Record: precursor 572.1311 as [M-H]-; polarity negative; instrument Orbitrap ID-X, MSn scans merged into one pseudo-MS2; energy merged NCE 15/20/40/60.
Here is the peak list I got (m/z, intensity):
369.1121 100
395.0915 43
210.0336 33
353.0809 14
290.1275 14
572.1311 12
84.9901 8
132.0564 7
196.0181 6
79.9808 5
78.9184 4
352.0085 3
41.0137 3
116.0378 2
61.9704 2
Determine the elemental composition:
C25H22F3N7O4S
Proposed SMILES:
CN(c1ccc(NC(=O)Nc2ccc(OC(F)(F)F)cc2)cc1)c1ccnc(Nc2cccc(S(N)(=O)=O)c2)n1
